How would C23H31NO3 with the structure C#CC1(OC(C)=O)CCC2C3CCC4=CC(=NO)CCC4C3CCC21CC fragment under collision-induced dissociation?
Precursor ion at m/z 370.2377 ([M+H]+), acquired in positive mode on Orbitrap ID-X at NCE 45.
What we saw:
43.018:15[C2H3O+] 79.054:25[C6H7+] 91.054:36[C7H7+] 93.069:20[C7H9+] 98.060:57[C5H8NO+] 105.069:36[C8H9+] 107.085:14[C8H11+] 108.080:13[C7H10N+] 117.069:23[C9H9+] 119.085:22[C9H11+] 124.075:100[C7H10NO+] 129.069:19[C10H9+] 131.085:33[C10H11+] 133.101:19[C10H13+] 143.085:21[C11H11+] 145.101:22[C11H13+] 157.101:18[C12H13+] 159.116:15[C12H15+] 310.216:27[C21H28NO+] 370.238:21[C23H32NO3+]
